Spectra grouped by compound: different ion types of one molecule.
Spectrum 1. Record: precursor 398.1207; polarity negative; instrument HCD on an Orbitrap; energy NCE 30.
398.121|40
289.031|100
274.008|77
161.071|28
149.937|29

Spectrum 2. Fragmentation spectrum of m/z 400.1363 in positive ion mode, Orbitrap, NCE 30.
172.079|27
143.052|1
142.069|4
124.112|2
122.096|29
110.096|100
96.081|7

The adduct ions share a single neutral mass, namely 399.1280 from 398.1207 as [M-H]-, 399.1290 from 400.1363 as [M+H]+.
FORMULA: C17H25N3O4S2
FRAGMENTS: from the [M+H]+ precursor, 172.079 C8H14NOS+, 142.069 C7H12NS+, 122.096 C8H12N+, 110.096 C7H12N+, 96.081 C6H10N+
SMILES: CCNS(=O)(=O)c1ccc(C(=O)N=S2(=O)CCCC3(CCCN3)C2)cc1
